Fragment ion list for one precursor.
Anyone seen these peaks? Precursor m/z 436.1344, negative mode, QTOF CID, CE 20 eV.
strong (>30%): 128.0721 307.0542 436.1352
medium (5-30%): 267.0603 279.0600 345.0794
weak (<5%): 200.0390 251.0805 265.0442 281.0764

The [M-H]- assignment implies a neutral mass of 436.1344 + 1.0073 = 437.1417 Da.
formula_candidates=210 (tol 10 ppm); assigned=C23H23N3O4S; error=+1.7 ppm; rdbe=14
Key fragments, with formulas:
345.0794 C16H15N3O4S-, loss of C7H7
307.0542 C17H11N2O2S-, loss of C6H11NO2
281.0764 C16H13N2OS-, loss of C7H9NO3
279.0600 C16H11N2OS-, loss of C7H11NO3
267.0603 C15H11N2OS-, loss of C8H11NO3
128.0721 C6H10NO2-, loss of C17H12N2O2S
Formula C23H23N3O4S - structure c12ccccc1nc(SCC(=O)N1CCC(C(=O)O)CC1)n(Cc1ccccc1)c2=O.
